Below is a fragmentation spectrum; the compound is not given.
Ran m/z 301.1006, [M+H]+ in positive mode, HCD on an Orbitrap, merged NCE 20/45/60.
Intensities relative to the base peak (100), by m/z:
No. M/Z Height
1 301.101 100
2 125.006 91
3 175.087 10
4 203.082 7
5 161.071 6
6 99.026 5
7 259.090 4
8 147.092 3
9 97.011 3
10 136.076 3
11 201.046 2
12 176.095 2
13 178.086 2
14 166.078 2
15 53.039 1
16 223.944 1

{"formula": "C16H16N2O2S", "smiles": "Cc1ccsc1C(=O)Nc1ccc2c(c1)CCC(=O)N2C"}
